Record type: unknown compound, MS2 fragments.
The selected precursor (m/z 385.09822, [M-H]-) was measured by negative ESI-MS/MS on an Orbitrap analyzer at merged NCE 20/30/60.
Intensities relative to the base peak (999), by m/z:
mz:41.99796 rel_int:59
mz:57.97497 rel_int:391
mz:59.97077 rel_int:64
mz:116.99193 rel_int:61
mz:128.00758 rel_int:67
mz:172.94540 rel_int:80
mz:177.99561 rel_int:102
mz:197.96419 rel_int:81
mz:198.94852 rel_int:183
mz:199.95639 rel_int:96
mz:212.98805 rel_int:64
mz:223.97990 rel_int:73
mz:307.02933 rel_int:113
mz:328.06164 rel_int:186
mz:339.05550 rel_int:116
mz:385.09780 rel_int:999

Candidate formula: C17H23ClN2O4S
Propose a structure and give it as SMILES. CCOC(=O)C1CCN(C(=S)Nc2cc(OC)c(Cl)cc2OC)CC1
